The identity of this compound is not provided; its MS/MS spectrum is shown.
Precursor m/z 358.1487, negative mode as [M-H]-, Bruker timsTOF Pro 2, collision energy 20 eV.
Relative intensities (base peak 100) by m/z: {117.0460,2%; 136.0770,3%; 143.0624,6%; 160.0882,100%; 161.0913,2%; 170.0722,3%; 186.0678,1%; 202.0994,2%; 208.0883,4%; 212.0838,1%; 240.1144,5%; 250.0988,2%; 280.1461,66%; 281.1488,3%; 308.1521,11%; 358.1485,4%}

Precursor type [M-H]-; M(neutral) = 358.1487 + 1.0073 = 359.1560 Da.
10 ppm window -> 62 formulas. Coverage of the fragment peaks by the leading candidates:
C18H19F2N5O +0.6 ppm, 98%
C15H20F3N5O2 -2.6 ppm, 95%
C16H24F2N3O2P -4.0 ppm, 94%
C13H22FN7O2S +5.6 ppm, 91%
Chosen: C18H19F2N5O. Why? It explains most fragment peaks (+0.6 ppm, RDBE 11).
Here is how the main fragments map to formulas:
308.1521 C17H18N5O-, loss of CF2
280.1461 C17H18N3O-, loss of CF2N2
160.0882 C9H10N3-, loss of C9H8F2N2O
136.0770 C8H10NO-, loss of C10H8F2N4
Each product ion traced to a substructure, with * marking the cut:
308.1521 *n1c(C(C)NC(=O)CCC2(CCC#C)N=N2)nc2ccccc21
160.0882 *NC(C)c1nc2ccccc2n1*
Verdict: N1=NC1(CCC#C)CCC(=O)NC(C)c1nc2ccccc2n1C(F)F (formula C18H19F2N5O).
